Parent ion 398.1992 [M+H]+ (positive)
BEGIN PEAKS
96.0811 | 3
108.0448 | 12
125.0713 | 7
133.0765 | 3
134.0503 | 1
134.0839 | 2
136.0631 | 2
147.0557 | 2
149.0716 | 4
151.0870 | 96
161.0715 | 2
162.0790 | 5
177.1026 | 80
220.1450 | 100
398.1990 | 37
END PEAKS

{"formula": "C21H24FN5O2", "fragments": "220.1450 C12H18N3O+; 177.1026 C10H13N2O+; 151.0870 C8H11N2O+", "smiles": "COc1ccnc(N2CCN(C(C)c3nc(-c4ccc(F)c(C)c4)no3)CC2)c1", "name": "1-{1-[3-(4-fluoro-3-methylphenyl)-1,2,4-oxadiazol-5-yl]ethyl}-4-(4-methoxypyridin-2-yl)piperazine", "instrument": "Bruker timsTOF Pro 2", "collision_energy": "stepped 20/40/60 eV", "ccs": "195.0"}
